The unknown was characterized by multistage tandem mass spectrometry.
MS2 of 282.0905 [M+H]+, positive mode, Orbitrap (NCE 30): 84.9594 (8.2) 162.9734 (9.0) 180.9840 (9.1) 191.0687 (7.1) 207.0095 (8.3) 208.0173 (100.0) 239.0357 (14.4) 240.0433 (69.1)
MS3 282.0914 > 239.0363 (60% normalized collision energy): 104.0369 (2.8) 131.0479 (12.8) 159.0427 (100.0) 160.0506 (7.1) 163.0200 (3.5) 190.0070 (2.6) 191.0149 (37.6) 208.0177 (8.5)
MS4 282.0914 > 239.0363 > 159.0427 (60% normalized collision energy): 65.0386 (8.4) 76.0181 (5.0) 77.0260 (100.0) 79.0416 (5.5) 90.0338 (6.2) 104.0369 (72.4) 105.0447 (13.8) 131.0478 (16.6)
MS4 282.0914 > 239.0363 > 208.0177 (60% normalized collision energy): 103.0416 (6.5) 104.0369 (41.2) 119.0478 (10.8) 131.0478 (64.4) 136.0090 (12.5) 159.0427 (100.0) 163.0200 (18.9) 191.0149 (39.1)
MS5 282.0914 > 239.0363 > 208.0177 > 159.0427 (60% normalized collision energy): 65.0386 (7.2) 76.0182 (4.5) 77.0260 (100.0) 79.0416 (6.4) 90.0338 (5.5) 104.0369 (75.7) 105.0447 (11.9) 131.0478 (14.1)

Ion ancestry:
C12H16N3O3S+ -(C3H7)-> C9H9N3O3S+ -(CH4O2S)-> C8H5N3O+
C12H16N3O3S+ -(C3H7)-> C9H9N3O3S+ -(CH3O)-> C8H6N3O2S+ -(HOS)-> C8H5N3O+
Question: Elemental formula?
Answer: C12H15N3O3S
Question: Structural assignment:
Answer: CCC[S+]([O-])c1ccc2nc(NC(=O)OC)[nH]c2c1
Question: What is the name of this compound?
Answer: Ricobendazole
